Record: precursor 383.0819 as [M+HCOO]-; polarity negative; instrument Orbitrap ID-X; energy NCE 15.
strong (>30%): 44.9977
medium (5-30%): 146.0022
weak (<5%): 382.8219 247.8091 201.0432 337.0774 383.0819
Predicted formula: C14H15FN4O3S. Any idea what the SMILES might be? Cn1cnnc1S(=O)(=O)C1CN(C(=O)Cc2ccc(F)cc2)C1.
